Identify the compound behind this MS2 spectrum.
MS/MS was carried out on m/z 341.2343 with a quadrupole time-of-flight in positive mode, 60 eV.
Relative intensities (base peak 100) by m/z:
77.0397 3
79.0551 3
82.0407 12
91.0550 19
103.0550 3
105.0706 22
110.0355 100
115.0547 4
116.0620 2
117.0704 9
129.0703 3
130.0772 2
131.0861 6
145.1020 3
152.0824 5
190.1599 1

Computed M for [M+H]+: 341.2343 - 1.0073 = 340.2270
We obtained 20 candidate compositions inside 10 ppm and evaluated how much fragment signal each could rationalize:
C12H30ClFN8 +1.2 ppm, 54%
C17H29FN4O2 -1.3 ppm, 96%
C20H28N4O +2.1 ppm, 97%
C17H32N4OS -7.8 ppm, 94%
Fragments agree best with C20H28N4O, which has 9 rings plus double bonds and a +2.1 ppm error.
Sub-formulas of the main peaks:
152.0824 C7H10N3O+, loss of C13H19N
131.0861 C10H11+, loss of C10H18N4O
117.0704 C9H9+, loss of C11H20N4O
110.0355 C4H4N3O+, loss of C16H25N
105.0706 C8H9+, loss of C12H20N4O
91.0550 C7H7+, loss of C13H22N4O
82.0407 C3H4N3+, loss of C17H25NO
Assigned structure CCCn1nccc1NC(=O)N1CCCC(C)(c2ccccc2)CC1; molecular formula C20H28N4O.
